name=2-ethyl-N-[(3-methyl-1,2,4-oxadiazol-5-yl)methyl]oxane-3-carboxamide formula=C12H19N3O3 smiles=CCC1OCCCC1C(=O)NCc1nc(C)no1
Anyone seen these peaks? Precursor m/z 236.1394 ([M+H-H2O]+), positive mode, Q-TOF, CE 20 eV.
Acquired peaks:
<peakList>
  <ion m_z="67.054" i="41" ion="C5H7+"/>
  <ion m_z="95.049" i="47" ion="C6H7O+"/>
  <ion m_z="95.085" i="688" ion="C7H11+"/>
  <ion m_z="109.101" i="86" ion="C8H13+"/>
  <ion m_z="114.066" i="48" ion="C4H8N3O+"/>
  <ion m_z="122.070" i="23" ion="C6H8N3+"/>
  <ion m_z="123.080" i="50" ion="C8H11O+"/>
  <ion m_z="124.074" i="20" ion="C7H10NO+"/>
  <ion m_z="150.092" i="35" ion="C9H12NO+"/>
  <ion m_z="152.108" i="399" ion="C9H14NO+"/>
  <ion m_z="208.107" i="69" ion="C10H14N3O2+"/>
  <ion m_z="236.140" i="1000" ion="C12H18N3O2+"/>
</peakList>
